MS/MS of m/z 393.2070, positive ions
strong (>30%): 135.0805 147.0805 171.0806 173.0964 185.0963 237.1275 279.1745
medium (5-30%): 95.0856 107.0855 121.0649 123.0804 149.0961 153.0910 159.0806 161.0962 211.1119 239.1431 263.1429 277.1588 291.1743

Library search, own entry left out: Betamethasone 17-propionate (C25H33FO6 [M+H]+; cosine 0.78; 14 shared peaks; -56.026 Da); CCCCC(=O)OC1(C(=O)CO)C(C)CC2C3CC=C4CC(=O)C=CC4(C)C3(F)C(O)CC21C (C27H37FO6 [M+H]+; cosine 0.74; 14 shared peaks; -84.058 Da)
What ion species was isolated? [M+H]+
Possible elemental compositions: C22H29FO5 (-0.5 ppm), C13H31F3N6S2 (-1.7 ppm), C17H29F5O4 (+2.9 ppm); 36 CHNOPSFCl formulas within 5 ppm
Candidate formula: C22H29FO5
Deduce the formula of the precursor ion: C22H30FO5+
Proposed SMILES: CC1CC2C3CCC4=CC(=O)C=CC4(C)C3(F)C(O)CC2(C)C1(O)C(=O)CO
Instrument: Orbitrap ID-X
Which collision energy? 30% (normalized)
